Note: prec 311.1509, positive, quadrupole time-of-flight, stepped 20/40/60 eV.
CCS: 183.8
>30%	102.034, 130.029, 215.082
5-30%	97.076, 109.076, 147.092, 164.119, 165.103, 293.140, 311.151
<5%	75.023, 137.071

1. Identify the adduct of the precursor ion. [M+H]+
2. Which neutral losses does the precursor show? H2O (water) to 293.140
3. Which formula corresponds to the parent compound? C17H18N4O2
4. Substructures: amide, nitrile, benzene ring, pyrazole
5. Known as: 3-cyano-N-[(2R,3S)-2-(1-ethyl-1H-pyrazol-4-yl)oxolan-3-yl]benzamide
6. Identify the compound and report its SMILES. CCn1cc(C2OCCC2NC(=O)c2cccc(C#N)c2)cn1
